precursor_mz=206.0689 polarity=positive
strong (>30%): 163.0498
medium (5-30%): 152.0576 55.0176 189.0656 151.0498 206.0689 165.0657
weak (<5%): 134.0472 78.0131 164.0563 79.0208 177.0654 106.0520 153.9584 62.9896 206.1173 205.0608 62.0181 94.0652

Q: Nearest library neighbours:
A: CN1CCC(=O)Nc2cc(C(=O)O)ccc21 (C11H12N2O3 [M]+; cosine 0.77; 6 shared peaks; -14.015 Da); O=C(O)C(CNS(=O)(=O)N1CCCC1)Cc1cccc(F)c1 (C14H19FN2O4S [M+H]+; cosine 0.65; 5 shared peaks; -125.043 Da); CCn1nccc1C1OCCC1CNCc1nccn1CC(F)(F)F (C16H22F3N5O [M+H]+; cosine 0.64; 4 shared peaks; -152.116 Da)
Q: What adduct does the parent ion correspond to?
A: [M]+
Q: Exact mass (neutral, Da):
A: 206.0691
Q: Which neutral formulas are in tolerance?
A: C10H10N2O3 (+1.5 ppm), C8H12F2N2S (+2.5 ppm), C7H11FN2O4 (-4.1 ppm)
Q: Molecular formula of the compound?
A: C10H10N2O3
Q: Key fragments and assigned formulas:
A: 189.0656 C10H9N2O2+, 163.0498 C8H7N2O2+, 152.0576 C7H8N2O2+, 151.0498 C7H7N2O2+, 55.0176 C3H3O+
Q: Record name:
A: 4-oxo-2,3,4,5-tetrahydro-1H-1,5-benzodiazepine-7-carboxylic acid
Q: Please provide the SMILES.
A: C(=O)(O)c1ccc2c(c1)NC(=O)CCN2
Q: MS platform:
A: Orbitrap ID-X
Q: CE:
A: NCE 30
